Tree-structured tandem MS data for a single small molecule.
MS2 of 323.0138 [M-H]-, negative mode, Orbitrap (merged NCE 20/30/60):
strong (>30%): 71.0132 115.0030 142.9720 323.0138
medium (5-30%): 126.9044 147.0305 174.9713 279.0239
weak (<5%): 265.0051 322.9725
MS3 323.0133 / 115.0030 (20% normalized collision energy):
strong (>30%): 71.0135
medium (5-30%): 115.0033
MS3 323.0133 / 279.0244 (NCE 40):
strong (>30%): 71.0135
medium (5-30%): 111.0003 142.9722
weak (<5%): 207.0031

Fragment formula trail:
C15H12ClO4S-, minus CO2 gives C14H12ClO2S-
MolecularFormula:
C15H13ClO4S
Propose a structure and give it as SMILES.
O=C1OC2C3CC(C2Sc2ccc(Cl)cc2)C(C(=O)O)C13
